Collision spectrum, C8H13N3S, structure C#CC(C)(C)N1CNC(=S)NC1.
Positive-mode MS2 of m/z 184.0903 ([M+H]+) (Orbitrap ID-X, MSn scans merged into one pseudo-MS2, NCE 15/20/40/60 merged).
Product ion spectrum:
intense: m/z 67.0541; 96.0805
moderate: m/z 41.0386; 59.9900; 65.0384; 89.0165; 184.0905
faint: m/z 51.0229; 81.0572; 94.0651
